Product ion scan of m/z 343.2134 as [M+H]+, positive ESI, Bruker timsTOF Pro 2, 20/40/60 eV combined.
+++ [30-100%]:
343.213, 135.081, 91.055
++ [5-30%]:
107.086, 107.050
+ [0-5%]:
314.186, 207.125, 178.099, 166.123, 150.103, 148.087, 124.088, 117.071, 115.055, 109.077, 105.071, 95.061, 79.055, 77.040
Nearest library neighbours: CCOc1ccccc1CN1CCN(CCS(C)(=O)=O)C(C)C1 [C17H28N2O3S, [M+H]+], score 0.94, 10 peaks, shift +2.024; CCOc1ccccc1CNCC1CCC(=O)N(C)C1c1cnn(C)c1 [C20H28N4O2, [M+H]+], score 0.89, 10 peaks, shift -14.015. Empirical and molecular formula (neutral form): C19H26N4O2. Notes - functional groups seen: amide; secondary amine; benzene ring; pyrrolidine; pyrazole. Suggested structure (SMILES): CCOc1ccccc1CN(C)C(=O)C1CNCC1c1cnn(C)c1.
